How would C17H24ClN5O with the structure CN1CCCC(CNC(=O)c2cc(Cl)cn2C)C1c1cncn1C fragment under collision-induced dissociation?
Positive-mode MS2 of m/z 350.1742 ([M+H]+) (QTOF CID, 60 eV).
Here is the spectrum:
strong (>30%): 83.061 110.097 114.011 142.006
medium (5-30%): 78.034 87.000 94.065 95.061 108.082 121.077 135.093 149.108
CCS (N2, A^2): 187.4
